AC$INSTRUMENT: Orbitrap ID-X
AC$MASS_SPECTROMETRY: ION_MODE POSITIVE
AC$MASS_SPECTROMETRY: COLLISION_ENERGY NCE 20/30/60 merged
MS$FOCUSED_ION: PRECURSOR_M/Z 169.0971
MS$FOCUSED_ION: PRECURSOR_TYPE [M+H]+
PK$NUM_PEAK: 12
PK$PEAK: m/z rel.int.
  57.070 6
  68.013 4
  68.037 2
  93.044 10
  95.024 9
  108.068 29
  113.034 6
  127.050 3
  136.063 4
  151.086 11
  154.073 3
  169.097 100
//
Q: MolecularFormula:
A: C8H12N2O2
Q: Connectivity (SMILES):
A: CC(C)(C)c1[nH]cnc1C(=O)O
